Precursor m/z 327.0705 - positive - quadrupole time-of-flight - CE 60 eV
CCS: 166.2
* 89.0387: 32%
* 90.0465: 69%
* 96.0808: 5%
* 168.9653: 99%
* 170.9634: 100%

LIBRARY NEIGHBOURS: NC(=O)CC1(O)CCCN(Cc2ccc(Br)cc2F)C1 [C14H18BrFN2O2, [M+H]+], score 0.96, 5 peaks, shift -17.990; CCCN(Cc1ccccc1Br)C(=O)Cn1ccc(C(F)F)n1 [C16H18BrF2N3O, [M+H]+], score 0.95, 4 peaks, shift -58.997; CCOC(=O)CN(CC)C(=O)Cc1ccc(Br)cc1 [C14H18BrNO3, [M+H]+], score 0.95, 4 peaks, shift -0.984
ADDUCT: [M+H]+
NEUTRAL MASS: 326.0630
FORMULA: C14H19BrN2O2
FRAGMENTS: 168.9653 C7H6Br+, 96.0808 C6H10N+, 90.0465 C7H6+, 89.0387 C7H5+
RDBE: 6
SMILES: NC(=O)CC1(O)CCCN(Cc2cccc(Br)c2)C1
